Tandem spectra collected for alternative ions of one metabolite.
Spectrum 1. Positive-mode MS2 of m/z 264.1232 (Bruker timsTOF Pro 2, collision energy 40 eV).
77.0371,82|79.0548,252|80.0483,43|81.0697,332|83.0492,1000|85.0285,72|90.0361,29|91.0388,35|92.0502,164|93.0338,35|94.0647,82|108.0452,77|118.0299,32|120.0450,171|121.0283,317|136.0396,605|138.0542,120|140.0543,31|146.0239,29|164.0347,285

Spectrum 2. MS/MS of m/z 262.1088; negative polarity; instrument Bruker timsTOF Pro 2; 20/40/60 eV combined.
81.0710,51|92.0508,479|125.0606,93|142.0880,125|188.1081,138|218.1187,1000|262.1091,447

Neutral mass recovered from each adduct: 263.1159 from 264.1232 as [M+H]+, 263.1161 from 262.1088 as [M-H]-.
FORMULA: C14H17NO4
FRAGMENTS: from the [M-H]- precursor, 218.1187 C13H16NO2-; 188.1081 C12H14NO-; 142.0880 C7H12NO2-; 125.0606 C7H9O2-; 92.0508 C6H6N-
SMILES: O=C(CCC1CCOC1)Nc1cccc(C(=O)O)c1
